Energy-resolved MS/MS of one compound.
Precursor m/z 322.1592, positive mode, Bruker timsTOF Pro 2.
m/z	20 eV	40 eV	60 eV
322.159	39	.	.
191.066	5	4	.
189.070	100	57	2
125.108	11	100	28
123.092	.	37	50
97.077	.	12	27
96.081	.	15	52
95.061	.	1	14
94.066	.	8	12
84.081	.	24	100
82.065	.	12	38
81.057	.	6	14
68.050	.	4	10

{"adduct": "[M+H]+", "fragments": "125.108 C7H13N2+, 123.092 C7H11N2+, 97.077 C5H9N2+, 96.081 C6H10N+, 95.061 C5H7N2+, 94.066 C6H8N+, 84.081 C5H10N+, 82.065 C5H8N+", "formula": "C16H23N3O2S", "smiles": "O=S(=O)(N1CCc2ccccc2C1)N1CCN2CCCC2C1"}
